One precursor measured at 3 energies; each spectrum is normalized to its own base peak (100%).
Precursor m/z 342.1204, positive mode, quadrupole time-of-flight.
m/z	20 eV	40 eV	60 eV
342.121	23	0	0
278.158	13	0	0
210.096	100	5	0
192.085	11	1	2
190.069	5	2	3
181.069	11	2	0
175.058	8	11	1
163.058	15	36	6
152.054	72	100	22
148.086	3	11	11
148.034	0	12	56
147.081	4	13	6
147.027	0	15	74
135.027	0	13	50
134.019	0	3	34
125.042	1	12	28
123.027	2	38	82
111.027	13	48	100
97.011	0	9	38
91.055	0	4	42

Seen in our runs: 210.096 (C11H16NOS+) tops the low-energy scan, 111.027 (C6H7S+) tops the high-energy scan.
Q: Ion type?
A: [M+H]+
Q: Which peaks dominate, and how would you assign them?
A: 210.096 C11H16NOS+, 192.085 C11H14NS+, 181.069 C10H13OS+, 175.058 C11H11S+, 163.058 C10H11S+, 152.054 C8H10NS+, 148.034 C9H8S+, 147.027 C9H7S+
Q: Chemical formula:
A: C16H23NO3S2
Q: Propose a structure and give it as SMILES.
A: O=S(=O)(CC1CCC1)N1CCC2(CC1)OCCc1ccsc12
